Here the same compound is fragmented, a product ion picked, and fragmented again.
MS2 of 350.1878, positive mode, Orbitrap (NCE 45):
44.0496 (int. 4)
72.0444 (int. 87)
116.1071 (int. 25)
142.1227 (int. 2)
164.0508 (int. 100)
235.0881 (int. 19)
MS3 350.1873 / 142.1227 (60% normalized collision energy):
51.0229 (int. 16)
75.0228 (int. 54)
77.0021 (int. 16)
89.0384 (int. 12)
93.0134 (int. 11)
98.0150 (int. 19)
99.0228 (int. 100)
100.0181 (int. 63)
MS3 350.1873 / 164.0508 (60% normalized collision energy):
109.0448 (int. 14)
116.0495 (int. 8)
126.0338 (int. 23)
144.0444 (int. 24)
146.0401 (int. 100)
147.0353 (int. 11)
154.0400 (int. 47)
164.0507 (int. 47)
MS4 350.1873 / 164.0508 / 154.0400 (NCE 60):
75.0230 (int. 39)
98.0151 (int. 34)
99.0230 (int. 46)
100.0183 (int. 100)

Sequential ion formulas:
C18H25FN3O3+, minus C10H9FN2O2 gives C8H16NO+
C18H25FN3O3+, minus C9H18N2O2 gives C9H7FNO+
{"adduct": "[M+H]+", "formula": "C18H24FN3O3", "smiles": "CC1(C)CN(CCNC(=O)C2CC(=O)Nc3cc(F)ccc32)CCO1"}
